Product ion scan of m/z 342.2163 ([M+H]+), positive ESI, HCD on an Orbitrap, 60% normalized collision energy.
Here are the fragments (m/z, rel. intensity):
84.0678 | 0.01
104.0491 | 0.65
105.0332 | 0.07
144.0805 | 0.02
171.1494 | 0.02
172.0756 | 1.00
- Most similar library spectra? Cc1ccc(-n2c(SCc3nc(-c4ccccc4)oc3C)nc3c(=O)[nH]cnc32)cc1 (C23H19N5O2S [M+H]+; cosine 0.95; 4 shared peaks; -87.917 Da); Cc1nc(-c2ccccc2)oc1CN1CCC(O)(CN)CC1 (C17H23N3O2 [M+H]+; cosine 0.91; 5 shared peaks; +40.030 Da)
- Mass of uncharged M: 341.2103
- Possible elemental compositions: C13H24FN9O (+0.7 ppm), C17H31ClF3N (-2.0 ppm), C13H32N3O5P (+3.1 ppm), C20H27N3O2 (-3.8 ppm), C12H28FN5O5 (+4.6 ppm); 15 CHNOPSFCl formulas within 5 ppm
- Deduce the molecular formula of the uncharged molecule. C20H27N3O2
- Key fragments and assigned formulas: 172.0756 C11H10NO+
- Which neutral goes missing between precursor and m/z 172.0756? C9H18N2O
- Identify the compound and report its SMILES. Cc1nc(-c2ccccc2)oc1CN1CCN(CC2CCCO2)CC1
